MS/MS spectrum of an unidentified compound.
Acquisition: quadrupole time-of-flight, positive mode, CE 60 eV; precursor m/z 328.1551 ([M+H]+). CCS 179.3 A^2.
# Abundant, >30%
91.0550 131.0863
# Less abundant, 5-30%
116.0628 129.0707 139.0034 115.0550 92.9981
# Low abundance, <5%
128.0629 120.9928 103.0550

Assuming [M+H]+, what neutral mass results? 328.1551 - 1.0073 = 327.1478 Da.
10 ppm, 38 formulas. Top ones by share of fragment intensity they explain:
C16H22FNO5 -1.2 ppm, 100%
C19H21NO4 +2.3 ppm, 100%
C17H23F2NOS +3.0 ppm, 98%
C16H25NO4S -8.0 ppm, 100%
Rather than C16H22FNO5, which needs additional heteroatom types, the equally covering C19H21NO4 is selected (+2.3 ppm, RDBE 10).
Explained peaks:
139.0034 C6H3O4+, loss of C13H19N
131.0863 C10H11+, loss of C9H11NO4
129.0707 C10H9+, loss of C9H13NO4
116.0628 C9H8+, loss of C10H14NO4
115.0550 C9H7+, loss of C10H15NO4
92.9981 C5HO2+, loss of C14H21NO2
91.0550 C7H7+, loss of C12H15NO4; benzyl/tropylium
Structural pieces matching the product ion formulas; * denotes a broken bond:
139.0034 *C(=O)c1cc(C(=O)O)co1
131.0863 *C1CCc2ccccc2C1
129.0707 *C1CCc2ccccc2C1
116.0628 *CCc1ccccc1C*
Identified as 5-[propyl(1,2,3,4-tetrahydronaphthalen-2-yl)carbamoyl]furan-3-carboxylic acid (C19H21NO4); SMILES: CCCN(C(=O)c1cc(C(=O)O)co1)C1CCc2ccccc2C1
